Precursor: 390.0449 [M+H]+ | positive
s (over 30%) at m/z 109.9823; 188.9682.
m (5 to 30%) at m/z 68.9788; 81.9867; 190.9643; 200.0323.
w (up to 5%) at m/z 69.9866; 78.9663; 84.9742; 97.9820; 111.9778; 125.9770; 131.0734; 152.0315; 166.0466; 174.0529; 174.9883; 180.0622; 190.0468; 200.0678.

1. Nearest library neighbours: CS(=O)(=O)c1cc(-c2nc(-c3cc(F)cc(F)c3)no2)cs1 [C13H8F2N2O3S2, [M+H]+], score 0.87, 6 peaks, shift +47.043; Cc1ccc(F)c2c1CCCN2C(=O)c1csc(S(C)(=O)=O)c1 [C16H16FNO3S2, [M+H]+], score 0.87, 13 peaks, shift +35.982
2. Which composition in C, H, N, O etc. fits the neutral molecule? C16H14F3NO3S2
3. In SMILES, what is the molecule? c12cccc(C(F)(F)F)c1CCCN2C(=O)c1csc(S(C)(=O)=O)c1
4. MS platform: Bruker timsTOF Pro 2
5. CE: 60 eV
6. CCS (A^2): 181.1
